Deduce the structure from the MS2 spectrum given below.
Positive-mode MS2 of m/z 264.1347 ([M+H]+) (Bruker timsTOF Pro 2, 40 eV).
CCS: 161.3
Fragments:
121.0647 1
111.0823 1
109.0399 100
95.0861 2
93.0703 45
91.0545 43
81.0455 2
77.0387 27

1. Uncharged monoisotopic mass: 263.1270
2. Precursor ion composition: C13H18N3O3+
3. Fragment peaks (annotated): 109.0399 C5H5N2O+; 93.0703 C7H9+; 91.0545 C7H7+
4. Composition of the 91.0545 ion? C7H7+
5. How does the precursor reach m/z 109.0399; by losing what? C8H13NO2
6. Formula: C13H17N3O3
7. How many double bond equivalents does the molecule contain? 7
8. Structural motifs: carboxylic acid; amide; pyrazole
9. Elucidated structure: Cc1c[nH]nc1C(=O)NC1CC2CC(C(=O)O)CC21
